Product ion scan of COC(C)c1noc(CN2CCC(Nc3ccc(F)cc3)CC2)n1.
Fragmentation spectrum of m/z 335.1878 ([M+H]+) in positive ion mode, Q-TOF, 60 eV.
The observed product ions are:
**over 30%** 136.0560 [C8H7FN+] 164.0875 [C10H11FN+] 149.0636 [C9H8FN+] 148.0561 [C9H7FN+] 135.0486 [C8H6FN+] 109.0453 [C7H6F+] 144.0812 [C10H10N+]
**5 to 30%** 124.0563 [C7H7FN+] 112.0562 [C6H7FN+] 162.0716 [C10H9FN+] 103.0547 [C8H7+] 96.0815 [C6H10N+] 95.0302 [C6H4F+] 122.0408 [C7H5FN+] 147.0608 [C10H8F+] 84.0814 [C5H10N+]
**up to 5%** 77.0391 [C6H5+] 143.0736 70.0663 [C4H8N+] 166.1030 [C10H13FN+]
